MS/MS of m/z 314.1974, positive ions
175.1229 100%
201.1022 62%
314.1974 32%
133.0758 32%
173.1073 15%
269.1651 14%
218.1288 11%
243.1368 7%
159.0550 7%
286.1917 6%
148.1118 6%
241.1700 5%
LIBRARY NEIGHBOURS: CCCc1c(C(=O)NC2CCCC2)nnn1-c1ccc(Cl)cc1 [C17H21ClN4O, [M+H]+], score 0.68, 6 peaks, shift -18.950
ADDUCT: [M+H]+
CANDIDATE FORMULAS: C13H28FNO6 (+0.2 ppm), C17H23N5O (-0.4 ppm), C16H27NO5 (+3.8 ppm), C14H24FN5O2 (-4.1 ppm), C14H29F2NO2S (+4.5 ppm); 9 CHNOPSFCl formulas within 5 ppm
FORMULA: C17H23N5O
SMILES: CC(C)c1ccc(-n2nnc(C(=O)NC3CCCC3)c2N)cc1
INSTRUMENT: Orbitrap ID-X
COLLISION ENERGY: NCE 20%
